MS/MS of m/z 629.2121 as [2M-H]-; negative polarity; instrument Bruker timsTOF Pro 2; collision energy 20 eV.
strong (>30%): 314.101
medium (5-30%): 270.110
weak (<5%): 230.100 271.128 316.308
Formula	C15H16F3NO3
Fragments	314.101 C15H15F3NO3-
Smiles	CCc1ccccc1C(=O)N1CCC(C(=O)O)(C(F)(F)F)C1
